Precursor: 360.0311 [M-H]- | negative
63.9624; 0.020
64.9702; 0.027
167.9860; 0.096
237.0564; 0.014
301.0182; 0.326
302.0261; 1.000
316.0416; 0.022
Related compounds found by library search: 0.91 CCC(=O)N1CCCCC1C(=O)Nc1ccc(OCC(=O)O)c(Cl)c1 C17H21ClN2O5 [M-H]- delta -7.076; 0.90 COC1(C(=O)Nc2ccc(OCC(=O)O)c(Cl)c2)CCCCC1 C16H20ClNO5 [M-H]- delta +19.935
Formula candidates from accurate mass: C14H16ClNO6S (-0.9 ppm), C15H9ClFN5O3 (+1.6 ppm), C11H11N3O11 (-2.7 ppm), C13H14ClFN3O4P (-3.0 ppm), C9H11ClF3N5O5 (-4.7 ppm); 66 CHNOPSFCl formulas within 5 ppm
So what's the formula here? C14H16ClNO6S
Which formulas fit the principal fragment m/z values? 302.0261 C12H13ClNO4S-; 301.0182 C12H12ClNO4S-; 167.9860 C7H3ClNO2-
Inferred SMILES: O=C(O)COc1ccc(NC(=O)CC2CCS(=O)(=O)C2)cc1Cl
Instrument: Orbitrap ID-X
Collision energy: 30% (normalized)
